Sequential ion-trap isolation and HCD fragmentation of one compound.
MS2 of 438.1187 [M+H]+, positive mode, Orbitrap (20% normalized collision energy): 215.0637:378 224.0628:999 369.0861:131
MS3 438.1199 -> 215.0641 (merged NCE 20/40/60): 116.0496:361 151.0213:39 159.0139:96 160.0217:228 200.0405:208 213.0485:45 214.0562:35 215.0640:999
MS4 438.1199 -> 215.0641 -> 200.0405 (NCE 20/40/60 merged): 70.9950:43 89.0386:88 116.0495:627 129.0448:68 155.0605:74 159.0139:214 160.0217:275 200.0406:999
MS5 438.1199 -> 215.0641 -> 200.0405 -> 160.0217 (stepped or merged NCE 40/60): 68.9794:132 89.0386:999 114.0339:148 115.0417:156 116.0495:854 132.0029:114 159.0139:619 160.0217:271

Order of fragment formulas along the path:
C22H18F2N5OS+ -(C10H7F2N3O)-> C12H11N2S+ -(CH3)-> C11H8N2S+ -(C2H2N)-> C9H6NS+
Formula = C22H17F2N5OS
Class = Phenylpropanes
Smiles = CC(c1nc(-c2ccc(C#N)cc2)cs1)C(O)(Cn1cncn1)c1cc(F)ccc1F
Name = Isavuconazole
